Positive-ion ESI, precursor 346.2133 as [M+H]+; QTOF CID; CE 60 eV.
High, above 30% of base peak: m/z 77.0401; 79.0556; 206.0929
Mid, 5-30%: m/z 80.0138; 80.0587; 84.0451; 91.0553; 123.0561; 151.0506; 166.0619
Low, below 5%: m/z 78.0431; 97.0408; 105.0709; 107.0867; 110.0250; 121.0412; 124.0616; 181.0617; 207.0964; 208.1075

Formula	C19H27N3O3
Smiles	COCCn1nc(C(=O)N(CC2CC3C=CC2C3)C(C)C)ccc1=O
